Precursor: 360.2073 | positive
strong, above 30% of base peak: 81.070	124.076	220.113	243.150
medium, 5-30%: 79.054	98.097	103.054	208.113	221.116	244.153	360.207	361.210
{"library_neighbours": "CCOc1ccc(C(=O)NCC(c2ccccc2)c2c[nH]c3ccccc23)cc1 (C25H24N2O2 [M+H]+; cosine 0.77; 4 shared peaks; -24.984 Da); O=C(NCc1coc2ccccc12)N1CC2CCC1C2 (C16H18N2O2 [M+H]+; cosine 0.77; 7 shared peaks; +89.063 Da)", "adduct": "[M+H]+", "neutral_mass": "359.1998", "formula": "C23H25N3O", "rdbe": "13", "name": "N-[2-(1H-indol-3-yl)-2-phenylethyl]-5-azaspiro[2.4]heptane-5-carboxamide", "smiles": "C1N(C(=O)NCC(c2ccccc2)c2c[nH]c3ccccc23)CCC12CC2", "instrument": "Bruker timsTOF Pro 2", "collision_energy": "20/40/60 eV combined", "ccs": "187.9"}
